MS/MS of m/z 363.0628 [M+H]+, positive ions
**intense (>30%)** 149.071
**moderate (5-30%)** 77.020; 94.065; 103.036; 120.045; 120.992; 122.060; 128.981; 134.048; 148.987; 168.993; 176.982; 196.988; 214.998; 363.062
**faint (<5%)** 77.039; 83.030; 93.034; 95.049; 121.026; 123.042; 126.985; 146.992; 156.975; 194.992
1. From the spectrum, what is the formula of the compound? C14H13F3N2O4S
2. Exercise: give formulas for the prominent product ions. 149.071 C8H9N2O+; 134.048 C7H6N2O+; 77.020 C3H3F2+
3. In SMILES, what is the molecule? COc1ccccc1-c1noc(C2CS(=O)(=O)CC2C(F)(F)F)n1
4. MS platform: Bruker timsTOF Pro 2
5. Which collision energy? 20/40/60 eV combined
6. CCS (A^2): 170.1
